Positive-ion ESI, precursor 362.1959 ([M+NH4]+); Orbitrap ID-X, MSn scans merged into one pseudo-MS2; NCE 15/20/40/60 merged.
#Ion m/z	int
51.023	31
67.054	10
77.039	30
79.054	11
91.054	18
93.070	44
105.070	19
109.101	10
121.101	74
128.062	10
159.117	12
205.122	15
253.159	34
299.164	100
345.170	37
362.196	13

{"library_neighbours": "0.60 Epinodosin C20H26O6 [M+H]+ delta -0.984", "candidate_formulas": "C20H24O5 (-0.9 ppm), C14H25N4O4P (+2.1 ppm), C13H30ClN2O4P (-3.2 ppm), C11H23F3N6OS (+4.2 ppm), C9H26ClN8O2P (+4.6 ppm); 28 CHNOPSFCl formulas within 5 ppm", "formula": "C20H24O5", "fragments": "345.170 C20H25O5+, 299.164 C19H23O3+, 253.159 C18H21O+, 121.101 C9H13+, 105.070 C8H9+, 93.070 C7H9+, 77.039 C6H5+, 51.023 C4H3+", "np_class": "Terpenoids; Diterpenoids; Halimane diterpenoids", "smiles": "CC1CCC2(C)C3(C)CCC2(OC3=O)C12CC(c1ccoc1)OC2=O", "name": "Isochiliolide lactone", "reported_from": "Conyza schimperi, Conyza pyrrhopappa, Conyza aegyptiaca"}
